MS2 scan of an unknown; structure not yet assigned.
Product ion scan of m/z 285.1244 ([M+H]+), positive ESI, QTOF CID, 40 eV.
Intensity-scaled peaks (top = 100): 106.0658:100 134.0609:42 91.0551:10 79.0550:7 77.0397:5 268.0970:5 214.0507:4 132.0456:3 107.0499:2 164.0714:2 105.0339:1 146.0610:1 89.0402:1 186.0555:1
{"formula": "C16H16N2O3", "smiles": "NC(=O)c1ccc(CN2C(=O)C3CC=CCC3C2=O)cc1"}
